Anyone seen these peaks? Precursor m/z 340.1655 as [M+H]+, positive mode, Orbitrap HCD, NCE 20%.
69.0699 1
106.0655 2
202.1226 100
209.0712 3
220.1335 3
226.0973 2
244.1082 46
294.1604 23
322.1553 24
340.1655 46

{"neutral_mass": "339.1583", "formula": "C19H21N3O3", "precursor_ion": "C19H22N3O3+", "groups": "carboxylic acid; amide; benzene ring; pyridine", "smiles": "O=C(O)c1cccc(NCc2cccc(NC(=O)C3CCCC3)c2)n1"}
